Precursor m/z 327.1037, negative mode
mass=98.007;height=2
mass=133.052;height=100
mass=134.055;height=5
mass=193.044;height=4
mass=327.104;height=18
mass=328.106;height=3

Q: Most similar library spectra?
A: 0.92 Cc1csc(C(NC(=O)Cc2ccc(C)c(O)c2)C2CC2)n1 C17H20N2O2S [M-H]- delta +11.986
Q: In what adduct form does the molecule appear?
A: [M-H]-
Q: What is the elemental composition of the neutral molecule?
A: C15H16N6OS
Q: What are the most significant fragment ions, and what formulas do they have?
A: 193.044 C9H9N2OS-; 133.052 C6H5N4-
Q: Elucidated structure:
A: n1nc2ccccn2c1NC(=O)NC(c1nc(C)cs1)C1CC1
Q: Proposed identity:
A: 3-[cyclopropyl(4-methyl-1,3-thiazol-2-yl)methyl]-1-{[1,2,4]triazolo[4,3-a]pyridin-3-yl}urea
Q: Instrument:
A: Bruker timsTOF Pro 2
Q: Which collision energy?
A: stepped 20/40/60 eV
Q: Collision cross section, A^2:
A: 184.8
